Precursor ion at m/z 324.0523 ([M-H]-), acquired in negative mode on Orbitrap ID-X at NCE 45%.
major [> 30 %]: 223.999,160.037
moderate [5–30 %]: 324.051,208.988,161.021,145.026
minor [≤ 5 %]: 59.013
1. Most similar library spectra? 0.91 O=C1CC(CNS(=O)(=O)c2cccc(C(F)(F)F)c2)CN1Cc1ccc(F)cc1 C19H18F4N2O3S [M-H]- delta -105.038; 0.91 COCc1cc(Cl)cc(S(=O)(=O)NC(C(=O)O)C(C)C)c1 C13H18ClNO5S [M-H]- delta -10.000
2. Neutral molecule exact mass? 325.0596
3. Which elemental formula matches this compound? C12H14F3NO4S
4. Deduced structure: O=S(=O)(NCC1(O)CCOC1)c1ccc(C(F)(F)F)cc1
